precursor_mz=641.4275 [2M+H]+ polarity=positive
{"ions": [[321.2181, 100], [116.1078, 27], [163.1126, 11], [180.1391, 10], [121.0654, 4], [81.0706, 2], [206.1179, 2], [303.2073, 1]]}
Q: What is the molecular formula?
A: C18H28N2O3
Q: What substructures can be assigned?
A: alcohol; urea; benzene ring
Q: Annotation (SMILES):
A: c1(CCNC(=O)NC2CCC(CO)C2)ccc(OC(C)C)cc1
Q: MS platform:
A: Bruker timsTOF Pro 2
Q: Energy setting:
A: stepped 20/40/60 eV
Q: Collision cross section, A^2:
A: 259.9
